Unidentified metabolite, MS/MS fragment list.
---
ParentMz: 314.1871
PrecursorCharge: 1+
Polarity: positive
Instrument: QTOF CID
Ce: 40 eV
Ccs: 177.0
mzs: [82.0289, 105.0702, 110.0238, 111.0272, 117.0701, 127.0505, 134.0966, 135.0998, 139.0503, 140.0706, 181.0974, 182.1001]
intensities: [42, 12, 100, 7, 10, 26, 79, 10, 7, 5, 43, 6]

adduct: [M+H]+
fragments: 181.0974 C9H13N2O2+, 134.0966 C9H12N+, 127.0505 C5H7N2O2+, 110.0238 C5H4NO2+, 82.0289 C4H4NO+
formula: C18H23N3O2
rdbe: 9
groups: amide, tertiary amine, benzene ring
smiles: Cc1cc(C(=O)NCC(C)(C)N2CCc3ccccc3C2)on1
